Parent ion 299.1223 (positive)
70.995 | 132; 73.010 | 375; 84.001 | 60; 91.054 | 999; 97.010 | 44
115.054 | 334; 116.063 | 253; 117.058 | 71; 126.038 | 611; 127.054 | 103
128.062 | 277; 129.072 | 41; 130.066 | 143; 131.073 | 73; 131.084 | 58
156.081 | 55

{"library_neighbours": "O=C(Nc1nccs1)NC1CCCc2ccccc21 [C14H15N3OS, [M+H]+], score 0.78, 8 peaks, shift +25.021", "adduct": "[M+H-CH3OH]+", "candidate_formulas": "C13H25F3N2S2 (+0.3 ppm), C14H25ClF2O4 (+0.9 ppm), C18H22N2O2S (+3.1 ppm), C8H20F2N8O2S (+4.4 ppm); 59 CHNOPSFCl formulas within 10 ppm", "formula": "C18H22N2O2S", "rdbe": "9", "smiles": "COC(C)c1nc(C)c(C(=O)N2CCc3ccccc3CC2)s1", "instrument": "Bruker timsTOF Pro 2", "collision_energy": "60 eV", "ccs": "166.5"}
